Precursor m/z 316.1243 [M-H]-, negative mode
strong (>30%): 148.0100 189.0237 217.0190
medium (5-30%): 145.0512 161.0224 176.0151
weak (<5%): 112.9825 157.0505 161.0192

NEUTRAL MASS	317.1310
CANDIDATE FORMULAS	C15H19N5OS (+1.7 ppm), C14H21ClFN3O2 (+3.0 ppm), C13H21FN3O3P (+3.5 ppm), C10H25FN3O3PS (-7.1 ppm), C12H23N5OS2 (-8.9 ppm); 40 CHNOPSFCl formulas within 10 ppm
FORMULA	C15H19N5OS
SMILES	CC1CCCCN1C(=O)CSc1n[nH]c(-c2ccccn2)n1
NAME	1-(2-methylpiperidin-1-yl)-2-{[5-(pyridin-2-yl)-1H-1,2,4-triazol-3-yl]sulfanyl}ethan-1-one
INSTRUMENT	Bruker timsTOF Pro 2
COLLISION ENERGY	40 eV
CCS	177.3
